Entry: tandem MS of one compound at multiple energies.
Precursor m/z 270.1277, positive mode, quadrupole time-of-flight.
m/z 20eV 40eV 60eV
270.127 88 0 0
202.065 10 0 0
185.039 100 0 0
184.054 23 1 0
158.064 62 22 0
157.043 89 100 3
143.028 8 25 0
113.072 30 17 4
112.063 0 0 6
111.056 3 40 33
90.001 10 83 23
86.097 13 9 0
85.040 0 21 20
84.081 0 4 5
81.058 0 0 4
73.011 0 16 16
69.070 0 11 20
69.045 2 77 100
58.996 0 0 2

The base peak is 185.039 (C7H9N2O2S+) when the collision energy is low and 69.045 (C3H5N2+) when it is high.
Q: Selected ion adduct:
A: [M+H]+
Q: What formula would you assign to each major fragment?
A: 185.039 C7H9N2O2S+; 184.054 C7H10N3OS+; 158.064 C7H12NOS+; 157.043 C6H9N2OS+; 143.028 C5H7N2OS+; 113.072 C5H9N2O+; 111.056 C5H7N2O+; 90.001 C2H4NOS+
Q: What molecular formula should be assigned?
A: C12H19N3O2S
Q: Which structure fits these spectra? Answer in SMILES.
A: Cc1noc(C(C)SCC(=O)NC2CCCC2)n1
